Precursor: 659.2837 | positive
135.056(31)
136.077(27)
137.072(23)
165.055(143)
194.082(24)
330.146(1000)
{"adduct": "[2M+H]+", "formula": "C17H19N3O4", "fragments": "330.146 C17H20N3O4+, 165.055 C9H9O3+, 135.056 C7H7N2O+", "groups": "carboxylic acid; amide; benzene ring; pyrimidine", "smiles": "C(=O)(c1cnc(C)nc1C)N(C)Cc1ccc(OCC(=O)O)cc1", "instrument": "Bruker timsTOF Pro 2", "collision_energy": "stepped 20/40/60 eV", "ccs": "231.6"}
